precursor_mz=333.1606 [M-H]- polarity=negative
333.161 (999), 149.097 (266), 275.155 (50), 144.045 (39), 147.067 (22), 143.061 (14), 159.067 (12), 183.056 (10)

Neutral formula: C21H22N2O2
For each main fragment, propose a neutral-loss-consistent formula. 275.155 C19H19N2-, 149.097 C10H13O-, 144.045 C9H6NO-
Structure, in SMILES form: Cc1ccc(C(C)C)c(OCC(=O)Nc2cccc3ncccc23)c1
Which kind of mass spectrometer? Orbitrap ID-X
Which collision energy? 20% (normalized)
